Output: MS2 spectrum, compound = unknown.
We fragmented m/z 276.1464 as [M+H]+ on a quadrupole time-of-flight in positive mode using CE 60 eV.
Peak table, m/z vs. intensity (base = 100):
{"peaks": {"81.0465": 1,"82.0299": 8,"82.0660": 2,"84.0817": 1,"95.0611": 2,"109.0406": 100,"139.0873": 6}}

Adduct [M+H]+ -> M = 276.1464 - 1.0073 = 275.1391 Da
13 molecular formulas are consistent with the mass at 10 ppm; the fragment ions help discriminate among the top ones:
C10H18FN5O3 -0.9 ppm, 100%
C11H22N3O3P -2.7 ppm, 100%
C13H17N5O2 +3.3 ppm, 100%
C7H19F2N5O4 -5.0 ppm, 97%
C10H21N5O2S -9.0 ppm, 100%
Fragment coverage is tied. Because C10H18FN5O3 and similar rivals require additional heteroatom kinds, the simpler C13H17N5O2 is chosen (+3.3 ppm; RDBE 8).
How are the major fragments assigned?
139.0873 C7H11N2O+, loss of C6H7N3O
109.0406 C5H5N2O+, loss of C8H13N3O
82.0299 C4H4NO+, loss of C9H14N4O
Fragment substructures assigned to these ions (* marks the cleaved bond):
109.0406 *C(=O)c1cn[nH]c1C
Formula C13H17N5O2 - structure Cc1noc(C2CCCN(C(=O)c3cn[nH]c3C)C2)n1.
